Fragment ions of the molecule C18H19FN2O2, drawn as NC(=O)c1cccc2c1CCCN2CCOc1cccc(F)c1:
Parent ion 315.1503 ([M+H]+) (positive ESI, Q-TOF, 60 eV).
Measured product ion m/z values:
77.040/5
91.055/15
95.030/7
103.055/6
105.071/9
106.066/8
109.046/9
115.055/14
116.053/9
117.058/49
130.066/93
131.074/82
132.081/100
143.074/9
144.045/7
144.081/11
158.061/7
158.097/21
173.072/5
175.087/6
